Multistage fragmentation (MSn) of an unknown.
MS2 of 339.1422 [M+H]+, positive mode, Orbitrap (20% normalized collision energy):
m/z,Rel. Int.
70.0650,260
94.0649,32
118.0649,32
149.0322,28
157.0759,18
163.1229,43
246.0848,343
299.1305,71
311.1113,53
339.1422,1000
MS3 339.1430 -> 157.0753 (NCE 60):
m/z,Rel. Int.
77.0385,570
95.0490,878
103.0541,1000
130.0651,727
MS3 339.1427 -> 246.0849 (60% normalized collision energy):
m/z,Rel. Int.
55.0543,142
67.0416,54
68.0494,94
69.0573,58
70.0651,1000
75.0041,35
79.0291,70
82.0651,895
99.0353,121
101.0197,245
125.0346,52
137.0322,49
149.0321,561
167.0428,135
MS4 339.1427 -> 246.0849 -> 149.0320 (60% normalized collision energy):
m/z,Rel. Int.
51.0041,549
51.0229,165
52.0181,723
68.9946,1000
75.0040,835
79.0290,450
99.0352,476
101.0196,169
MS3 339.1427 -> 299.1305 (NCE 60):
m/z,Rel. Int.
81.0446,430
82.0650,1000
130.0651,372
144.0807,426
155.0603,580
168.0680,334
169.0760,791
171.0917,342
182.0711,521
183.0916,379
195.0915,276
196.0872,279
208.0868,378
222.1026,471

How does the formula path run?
C16H18F3N4O+ -(C6H9F3N2O)-> C10H9N2+
C16H18F3N4O+ -(C6H7N)-> C10H11F3N3O+ -(C5H7NO)-> C5H4F3N2+
C16H18F3N4O+ -(F2H2)-> C16H16FN4O+
Q: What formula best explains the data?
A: C16H17F3N4O
Q: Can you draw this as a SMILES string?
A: O=C(Cn1ccc(C(F)(F)F)n1)N1CCC(Nc2ccccc2)C1
